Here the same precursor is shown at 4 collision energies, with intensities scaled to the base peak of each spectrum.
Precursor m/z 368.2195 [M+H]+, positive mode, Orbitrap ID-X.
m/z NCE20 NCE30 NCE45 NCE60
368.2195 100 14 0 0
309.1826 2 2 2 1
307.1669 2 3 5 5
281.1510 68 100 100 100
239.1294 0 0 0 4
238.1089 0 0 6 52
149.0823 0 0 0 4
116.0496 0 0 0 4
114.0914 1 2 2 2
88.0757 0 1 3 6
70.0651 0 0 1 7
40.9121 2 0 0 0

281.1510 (C15H17N6+) becomes the base peak at high energy, while 368.2195 (C19H26N7O+) holds that role at low energy.
1. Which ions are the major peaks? 281.1510 C15H17N6+, 238.1089 C13H12N5+
2. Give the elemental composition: C19H25N7O
3. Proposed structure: Cc1ccccc1Nc1nc(N2CCN(CCO)CC2)nc2c1cnn2C
